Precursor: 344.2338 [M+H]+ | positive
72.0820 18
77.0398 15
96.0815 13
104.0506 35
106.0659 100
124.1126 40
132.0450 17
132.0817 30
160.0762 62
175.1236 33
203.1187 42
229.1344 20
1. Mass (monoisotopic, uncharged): 343.2260
2. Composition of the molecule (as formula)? C20H29N3O2
3. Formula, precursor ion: C20H30N3O2+
4. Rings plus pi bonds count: 8
5. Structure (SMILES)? O1CCN(C2CCCN(C3CCN(c4ccccc4)C3=O)CC2)CC1
6. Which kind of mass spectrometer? Bruker timsTOF Pro 2
7. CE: 60 eV
8. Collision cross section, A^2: 181.3
